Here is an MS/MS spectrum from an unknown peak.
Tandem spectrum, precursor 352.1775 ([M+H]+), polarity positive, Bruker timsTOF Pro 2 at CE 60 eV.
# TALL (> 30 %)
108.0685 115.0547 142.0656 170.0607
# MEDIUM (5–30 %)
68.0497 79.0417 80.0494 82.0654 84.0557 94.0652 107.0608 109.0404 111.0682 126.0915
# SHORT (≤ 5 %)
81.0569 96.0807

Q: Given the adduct [M+H]+, what is the neutral mass? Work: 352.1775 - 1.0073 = 351.1702 Da.
Of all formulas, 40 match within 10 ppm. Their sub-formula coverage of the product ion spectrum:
C16H22FN5O3 -1.3 ppm, 98%
C19H21N5O2 +2.0 ppm, 98%
C17H26N3O3P -2.7 ppm, 98%
Result: C19H21N5O2 (+2.0 ppm, RDBE 12). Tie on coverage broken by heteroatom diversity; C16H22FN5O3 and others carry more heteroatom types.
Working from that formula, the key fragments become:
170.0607 C11H8NO+, loss of C8H14N4O
142.0656 C10H8N+, loss of C9H14N4O2
108.0685 C6H8N2+, loss of C13H14N3O2
107.0608 C6H7N2+, loss of C13H15N3O2
82.0654 C5H8N+, loss of C14H14N4O2
Candidate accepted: COC1CN(C(=O)c2c[nH]cc2-c2ccccc2)CC1c1cn(C)nn1, C19H21N5O2.
Stereochemistry: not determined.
